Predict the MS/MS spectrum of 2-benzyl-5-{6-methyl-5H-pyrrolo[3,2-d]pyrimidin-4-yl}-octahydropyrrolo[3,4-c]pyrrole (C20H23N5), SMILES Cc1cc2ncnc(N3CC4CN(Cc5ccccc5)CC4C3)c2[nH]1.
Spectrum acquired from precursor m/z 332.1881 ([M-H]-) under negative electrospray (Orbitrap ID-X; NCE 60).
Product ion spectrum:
147.067(34.6) (C7H7N4-)|159.067(13.4) (C8H7N4-)|173.083(19.2) (C9H9N4-)|197.083(100.0) (C11H9N4-)|199.099(86.0) (C11H11N4-)|211.099(18.2) (C12H11N4-)|240.125(62.7) (C13H14N5-)|332.188(42.7) (C20H22N5-)
